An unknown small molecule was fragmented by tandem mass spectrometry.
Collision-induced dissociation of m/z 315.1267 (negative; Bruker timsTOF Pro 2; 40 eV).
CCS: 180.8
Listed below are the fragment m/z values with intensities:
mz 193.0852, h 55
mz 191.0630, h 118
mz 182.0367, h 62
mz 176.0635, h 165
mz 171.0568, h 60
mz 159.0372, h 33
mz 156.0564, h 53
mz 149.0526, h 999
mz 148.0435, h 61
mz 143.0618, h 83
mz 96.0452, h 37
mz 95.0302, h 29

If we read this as [M-H]-, the neutral should be 315.1267 + 1.0073 = 316.1340 Da.
Accurate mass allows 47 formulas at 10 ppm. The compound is C16H17FN4O2 (+1.3 ppm, 10 rings plus double bonds).
How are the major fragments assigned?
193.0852 C9H11N3O2-, loss of C7H5FN
176.0635 C9H7FN3-, loss of C7H9NO2
171.0568 C10H7N2O-, loss of C6H9FN2O
159.0372 C9H4FN2-, loss of C7H12N2O2
156.0564 C9H6N3-, loss of C7H10FNO2
143.0618 C9H7N2-, loss of C7H9FN2O2
96.0452 C5H6NO-, loss of C11H10FN3O
Fragment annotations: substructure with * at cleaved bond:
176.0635 *Nc1cnn(-c2ccccc2F)c1
159.0372 *c1cnn(-c2ccccc2F)c1
156.0564 *Nc1cnn(-c2ccccc2*)c1
143.0618 *c1cnn(-c2ccccc2*)c1
Best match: O=C(CC1CCCC(=O)N1)Nc1cnn(-c2ccccc2F)c1 [C16H17FN4O2]
